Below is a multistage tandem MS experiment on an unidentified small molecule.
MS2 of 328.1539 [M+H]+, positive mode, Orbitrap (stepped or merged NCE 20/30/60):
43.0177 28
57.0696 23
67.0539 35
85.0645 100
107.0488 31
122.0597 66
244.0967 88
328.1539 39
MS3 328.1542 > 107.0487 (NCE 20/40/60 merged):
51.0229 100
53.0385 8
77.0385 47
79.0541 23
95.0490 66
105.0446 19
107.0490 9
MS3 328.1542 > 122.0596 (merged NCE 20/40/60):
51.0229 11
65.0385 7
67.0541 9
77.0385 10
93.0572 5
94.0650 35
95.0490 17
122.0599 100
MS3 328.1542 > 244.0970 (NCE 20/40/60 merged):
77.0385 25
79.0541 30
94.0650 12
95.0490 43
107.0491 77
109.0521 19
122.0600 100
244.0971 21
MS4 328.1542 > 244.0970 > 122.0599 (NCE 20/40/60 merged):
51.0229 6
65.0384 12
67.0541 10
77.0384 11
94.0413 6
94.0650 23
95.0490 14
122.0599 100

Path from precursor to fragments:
C19H22NO4+ -(C12H15NO3)-> C7H7O+
C19H22NO4+ -(C12H14O3)-> C7H8NO+
C19H22NO4+ -(C5H8O)-> C14H14NO3+ -(C7H6O2)-> C7H8NO+
Top-ranked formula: C19H21NO4. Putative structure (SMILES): O=C(COc1ccccc1)Nc1cccc(OCC2CCCO2)c1.
